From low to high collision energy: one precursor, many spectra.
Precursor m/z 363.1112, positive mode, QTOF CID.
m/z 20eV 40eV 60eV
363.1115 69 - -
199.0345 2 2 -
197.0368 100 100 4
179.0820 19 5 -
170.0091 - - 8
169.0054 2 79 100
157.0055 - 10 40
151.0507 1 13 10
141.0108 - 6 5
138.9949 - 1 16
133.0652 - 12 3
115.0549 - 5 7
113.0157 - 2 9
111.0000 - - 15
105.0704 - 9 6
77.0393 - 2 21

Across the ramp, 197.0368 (C10H10ClO2+) is the base peak at the low end and 169.0054 (C8H6ClO2+) at the high end.
Question: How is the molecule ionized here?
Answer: [M+H]+
Question: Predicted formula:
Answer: C18H19ClN2O4
Question: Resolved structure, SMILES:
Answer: C1CCOc2cc(CNc3ccc(C(=O)OCC)cn3)cc(Cl)c2O1
